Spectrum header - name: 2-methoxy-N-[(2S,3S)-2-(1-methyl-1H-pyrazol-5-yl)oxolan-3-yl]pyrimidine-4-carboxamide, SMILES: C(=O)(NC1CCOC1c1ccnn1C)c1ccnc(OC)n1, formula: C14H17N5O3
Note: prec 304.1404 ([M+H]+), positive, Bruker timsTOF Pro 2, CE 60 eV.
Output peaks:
over 30%: 83.0599 [C4H7N2+] / 95.0603 [C5H7N2+] / 109.0397 [C5H5N2O+]. 5 to 30%: 77.0380 / 80.0489 [C5H6N+] / 81.0444 [C4H5N2+] / 82.0282 [C4H4NO+] / 119.0606 [C7H7N2+].
CCS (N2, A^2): 174.6
